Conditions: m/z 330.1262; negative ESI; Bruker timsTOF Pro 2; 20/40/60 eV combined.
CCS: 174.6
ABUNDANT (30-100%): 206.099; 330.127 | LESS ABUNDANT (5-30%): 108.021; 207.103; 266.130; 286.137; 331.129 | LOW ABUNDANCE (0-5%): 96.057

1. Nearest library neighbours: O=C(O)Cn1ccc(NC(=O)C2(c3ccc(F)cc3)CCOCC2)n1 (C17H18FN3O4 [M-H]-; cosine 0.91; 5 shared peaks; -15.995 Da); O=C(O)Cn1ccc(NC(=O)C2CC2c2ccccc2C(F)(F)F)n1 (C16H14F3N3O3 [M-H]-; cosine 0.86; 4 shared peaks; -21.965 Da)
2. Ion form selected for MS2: [M-H]-
3. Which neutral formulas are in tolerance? C17H18FN3O3 (+0.8 ppm), C9H25N5O4S2 (-4.0 ppm), C16H23ClFNO3 (-4.8 ppm), C10H21N9S2 (-8.0 ppm), C12H24F3N3S2 (-8.8 ppm); 54 CHNOPSFCl formulas within 10 ppm
4. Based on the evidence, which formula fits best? C17H18FN3O3
5. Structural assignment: CC1(C)CC1(C(=O)Nc1ccn(CC(=O)O)n1)c1ccc(F)cc1
